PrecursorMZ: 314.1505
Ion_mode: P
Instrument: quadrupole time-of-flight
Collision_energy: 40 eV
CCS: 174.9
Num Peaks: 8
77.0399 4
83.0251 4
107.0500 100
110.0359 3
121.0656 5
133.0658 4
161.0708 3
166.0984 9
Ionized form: [M+H]+
What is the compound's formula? C17H19N3O3
Deduced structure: CC(C)(C)c1nc(-c2noc(CCc3ccc(O)cc3)n2)co1
